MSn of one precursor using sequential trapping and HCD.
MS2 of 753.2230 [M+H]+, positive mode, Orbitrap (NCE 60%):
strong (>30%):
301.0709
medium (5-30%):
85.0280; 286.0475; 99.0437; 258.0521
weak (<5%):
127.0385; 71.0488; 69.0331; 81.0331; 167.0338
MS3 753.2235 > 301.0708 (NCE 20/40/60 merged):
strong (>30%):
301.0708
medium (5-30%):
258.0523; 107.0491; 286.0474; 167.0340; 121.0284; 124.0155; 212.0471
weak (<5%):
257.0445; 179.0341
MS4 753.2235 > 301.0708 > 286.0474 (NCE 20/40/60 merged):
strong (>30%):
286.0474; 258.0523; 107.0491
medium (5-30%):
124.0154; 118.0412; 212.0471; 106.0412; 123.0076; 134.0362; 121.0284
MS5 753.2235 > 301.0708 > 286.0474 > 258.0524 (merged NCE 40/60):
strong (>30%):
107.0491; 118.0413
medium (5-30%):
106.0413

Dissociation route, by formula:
C34H41O19+ -(C18H28O13)-> C16H13O6+ -(CH3)-> C15H10O6+ -(CO)-> C14H10O5+
formula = C34H40O19
class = Flavonoid glycosides
smiles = COc1cc(O)c2c(=O)c(OC3OC(COC(=O)CC(C)(O)CC(=O)O)C(OC4OC(C)C(O)C(O)C4O)C(O)C3O)c(-c3ccc(O)cc3)oc2c1
